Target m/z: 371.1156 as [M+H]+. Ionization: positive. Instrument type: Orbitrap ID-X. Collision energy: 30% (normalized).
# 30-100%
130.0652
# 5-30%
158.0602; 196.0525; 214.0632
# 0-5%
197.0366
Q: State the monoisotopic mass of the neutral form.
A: 370.1084
Q: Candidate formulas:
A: C20H19ClN2O3 (-0.3 ppm), C18H21ClF2N2S (+0.3 ppm), C14H23FO8S (-3.9 ppm); 60 CHNOPSFCl formulas within 5 ppm
Q: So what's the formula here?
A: C20H19ClN2O3
Q: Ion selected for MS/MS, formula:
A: C20H20ClN2O3+
Q: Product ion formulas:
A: 214.0632 C10H13ClNO2+; 197.0366 C10H10ClO2+; 196.0525 C10H11ClNO+; 158.0602 C10H8NO+; 130.0652 C9H8N+
Q: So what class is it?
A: Amino acids, peptides, and analogues
Q: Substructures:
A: carboxylic acid; amide; benzene ring; indole; aryl chloride
Q: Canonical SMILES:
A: O=C(O)CC(CNC(=O)Cc1c[nH]c2ccccc12)c1ccc(Cl)cc1
